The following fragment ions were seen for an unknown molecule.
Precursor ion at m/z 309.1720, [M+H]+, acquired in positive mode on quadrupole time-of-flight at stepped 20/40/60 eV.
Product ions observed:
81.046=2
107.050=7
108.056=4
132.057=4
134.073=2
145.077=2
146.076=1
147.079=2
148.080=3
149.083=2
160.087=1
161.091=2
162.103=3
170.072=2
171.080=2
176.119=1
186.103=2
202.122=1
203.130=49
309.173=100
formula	C18H20N4O
smiles	Cc1nc(N2Cc3ccccc3OC(C)(C)C2)c2cc[nH]c2n1
